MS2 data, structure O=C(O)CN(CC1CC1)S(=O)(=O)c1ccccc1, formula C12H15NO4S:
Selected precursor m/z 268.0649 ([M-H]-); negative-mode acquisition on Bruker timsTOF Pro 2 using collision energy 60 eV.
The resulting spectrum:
peak(210.0607, 2) <C10H12NO2S->
peak(141.0018, 93) <C6H5O2S->
peak(93.0341, 41) <C6H5O->
peak(77.0389, 100) <C6H5->
peak(63.9618, 40) <O2S->
Collision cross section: 160.1
